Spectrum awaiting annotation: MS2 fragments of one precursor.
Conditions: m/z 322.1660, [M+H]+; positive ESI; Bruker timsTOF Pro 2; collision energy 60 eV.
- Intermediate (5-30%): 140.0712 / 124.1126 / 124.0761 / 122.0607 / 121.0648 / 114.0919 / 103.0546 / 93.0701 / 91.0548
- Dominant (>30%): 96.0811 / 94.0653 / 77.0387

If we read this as [M+H]+, the neutral should be 322.1660 - 1.0073 = 321.1587 Da.
Neutral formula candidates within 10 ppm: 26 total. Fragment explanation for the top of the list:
C10H23N7O3S +1.3 ppm, 97%
C17H23NO5 +3.4 ppm, 100%
C15H20FN5O2 -4.3 ppm, 100%
C16H24N3O2P -5.9 ppm, 100%
Equal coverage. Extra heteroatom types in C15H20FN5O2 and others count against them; C17H23NO5 stands (+3.4 ppm, RDBE 7).
Proposed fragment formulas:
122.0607 C7H8NO+, loss of C10H16O4
121.0648 C8H9O+, loss of C9H15NO4
96.0811 C6H10N+, loss of C11H14O5
94.0653 C6H8N+, loss of C11H16O5
93.0701 C7H9+, loss of C10H15NO5
91.0548 C7H7+, loss of C10H17NO5
77.0387 C6H5+, loss of C11H19NO5; phenyl
Everything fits COCC1(C(=O)O)CCN(C(=O)C(C)Oc2ccccc2)CC1, a C17H23NO5 molecule.
